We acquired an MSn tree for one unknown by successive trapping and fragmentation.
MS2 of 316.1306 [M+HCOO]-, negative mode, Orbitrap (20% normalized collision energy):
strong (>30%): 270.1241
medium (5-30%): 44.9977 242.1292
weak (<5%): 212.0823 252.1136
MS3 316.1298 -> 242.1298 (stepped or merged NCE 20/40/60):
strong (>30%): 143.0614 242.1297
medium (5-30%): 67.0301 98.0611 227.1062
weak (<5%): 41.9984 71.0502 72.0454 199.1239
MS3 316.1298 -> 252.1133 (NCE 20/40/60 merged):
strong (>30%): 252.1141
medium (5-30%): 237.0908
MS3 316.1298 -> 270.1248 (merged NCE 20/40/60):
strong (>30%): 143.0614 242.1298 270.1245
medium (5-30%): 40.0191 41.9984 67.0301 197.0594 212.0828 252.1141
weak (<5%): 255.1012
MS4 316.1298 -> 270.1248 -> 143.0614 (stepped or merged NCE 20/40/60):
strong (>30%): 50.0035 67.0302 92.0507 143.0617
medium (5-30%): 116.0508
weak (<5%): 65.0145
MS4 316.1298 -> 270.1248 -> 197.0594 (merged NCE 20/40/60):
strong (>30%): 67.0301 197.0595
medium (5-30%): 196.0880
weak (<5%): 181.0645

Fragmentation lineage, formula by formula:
C16H18N3O4- -(C2H2O3)-> C14H16N3O-
C16H18N3O4- -(CH4O3)-> C15H14N3O-
C16H18N3O4- -(CH2O2)-> C15H16N3O2- -(C6H9NO2)-> C9H7N2-
C16H18N3O4- -(CH2O2)-> C15H16N3O2- -(C4H9O)-> C11H7N3O-
1. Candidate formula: C15H17N3O2
2. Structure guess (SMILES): CC(NC(=O)C1(O)CC1)c1ccc(-n2ccnc2)cc1
